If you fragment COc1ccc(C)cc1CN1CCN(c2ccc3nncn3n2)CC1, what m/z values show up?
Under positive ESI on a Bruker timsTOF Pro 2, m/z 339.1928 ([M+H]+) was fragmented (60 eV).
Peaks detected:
(77.0399 29) <C6H5+>, (79.0554 30) <C6H7+>, (91.0554 3) <C7H7+>, (103.0553 27) <C8H7+>, (105.0707 100) <C8H9+>, (107.0862 2) <C8H11+>, (135.0815 7) <C9H11O+>
